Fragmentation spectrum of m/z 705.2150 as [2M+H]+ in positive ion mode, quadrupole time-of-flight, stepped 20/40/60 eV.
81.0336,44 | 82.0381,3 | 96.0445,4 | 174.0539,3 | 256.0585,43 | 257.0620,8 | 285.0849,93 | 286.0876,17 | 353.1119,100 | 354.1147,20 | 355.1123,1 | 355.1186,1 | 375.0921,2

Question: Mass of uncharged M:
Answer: 352.1035
Question: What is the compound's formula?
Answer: C17H15F3N2O3
Question: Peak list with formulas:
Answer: 285.0849 C13H12F3N2O2+; 256.0585 C12H9F3NO2+; 96.0445 C5H6NO+; 81.0336 C5H5O+
Question: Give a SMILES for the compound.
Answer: c1ccc(CN2CC(C(=O)Nc3cccc(C(F)(F)F)c3)CC2=O)o1
